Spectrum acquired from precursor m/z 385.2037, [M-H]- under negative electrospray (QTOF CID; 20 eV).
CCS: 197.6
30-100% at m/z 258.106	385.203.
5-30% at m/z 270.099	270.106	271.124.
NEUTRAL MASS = 386.2118
CANDIDATE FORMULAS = C13H31FN6O4S (-0.5 ppm), C21H27FN4O2 (-2.1 ppm), C16H30F4N4S (-4.5 ppm), C13H26N10O4 (-7.4 ppm), C17H35ClO7 (+10.0 ppm); 65 CHNOPSFCl formulas within 10 ppm
FORMULA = C21H27FN4O2
SMILES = CC(C)CCC(=O)NCC1CC(=O)N(C)C1c1cnn(-c2ccc(F)cc2)c1
